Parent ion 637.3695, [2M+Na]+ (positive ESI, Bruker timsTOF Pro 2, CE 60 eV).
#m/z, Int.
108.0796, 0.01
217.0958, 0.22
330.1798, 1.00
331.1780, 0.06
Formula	C16H25N3O3
Precursor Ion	C32H50N6NaO6+
Fragments	330.1798 C16H25N3NaO3+
Smiles	CC(C)(C)C(NC(=O)c1cnn(C2CCCCC2)c1)C(=O)O
